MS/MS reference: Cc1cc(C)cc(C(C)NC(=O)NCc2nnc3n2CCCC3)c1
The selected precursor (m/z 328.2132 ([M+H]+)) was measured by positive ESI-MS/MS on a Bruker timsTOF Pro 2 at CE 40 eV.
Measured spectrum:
strong (>30%): 179.0938 [C8H11N4O+] 136.0879 [C7H10N3+]
medium (5-30%): 196.1199 [C8H14N5O+] 153.1143 [C7H13N4+] 133.1020 [C10H13+] 124.0882 [C6H10N3+]
weak (<5%): 131.0865 [C10H11+] 105.0704 [C8H9+]
CCS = 182.0
